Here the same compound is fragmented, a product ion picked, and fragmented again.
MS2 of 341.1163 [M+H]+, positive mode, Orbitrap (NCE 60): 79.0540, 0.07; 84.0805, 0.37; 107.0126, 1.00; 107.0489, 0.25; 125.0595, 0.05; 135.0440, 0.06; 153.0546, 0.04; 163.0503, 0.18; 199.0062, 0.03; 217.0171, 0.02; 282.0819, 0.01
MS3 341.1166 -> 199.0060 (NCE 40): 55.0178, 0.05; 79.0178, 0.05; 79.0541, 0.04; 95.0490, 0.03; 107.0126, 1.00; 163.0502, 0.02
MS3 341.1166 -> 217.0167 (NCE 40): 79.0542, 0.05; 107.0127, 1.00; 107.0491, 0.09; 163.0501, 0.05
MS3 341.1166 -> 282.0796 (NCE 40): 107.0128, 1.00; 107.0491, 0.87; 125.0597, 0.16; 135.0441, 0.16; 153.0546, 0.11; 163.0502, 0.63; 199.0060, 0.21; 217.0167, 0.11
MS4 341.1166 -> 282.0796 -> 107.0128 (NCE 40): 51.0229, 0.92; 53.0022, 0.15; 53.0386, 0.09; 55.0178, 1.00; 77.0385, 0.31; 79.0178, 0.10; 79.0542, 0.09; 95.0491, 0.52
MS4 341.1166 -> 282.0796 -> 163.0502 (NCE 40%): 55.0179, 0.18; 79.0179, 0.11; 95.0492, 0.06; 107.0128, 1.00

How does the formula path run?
C15H21N2O5S+ -(C7H14N2O)-> C8H7O4S+
C15H21N2O5S+ -(C2H5NO)-> C13H16NO4S+ -(C7H13NO2S)-> C6H3O2+
1. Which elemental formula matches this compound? C15H20N2O5S
2. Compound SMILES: C1COc2c(cccc2S(=O)(=O)N2CCCCC2C(=O)NC)O1
